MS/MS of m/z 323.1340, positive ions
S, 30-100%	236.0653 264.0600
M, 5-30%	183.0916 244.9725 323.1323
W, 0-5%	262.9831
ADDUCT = [M+H]+
FORMULA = C15H19FN4OS
PRECURSOR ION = C15H20FN4OS+
FRAGMENTS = 264.0600 C12H11FN3OS+; 236.0653 C11H11FN3S+
GROUPS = amide, benzene ring, aryl fluoride
SMILES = CC(C)NC(=O)CN(C)c1nnc(Cc2ccc(F)cc2)s1
INSTRUMENT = Orbitrap ID-X
COLLISION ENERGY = NCE 20%
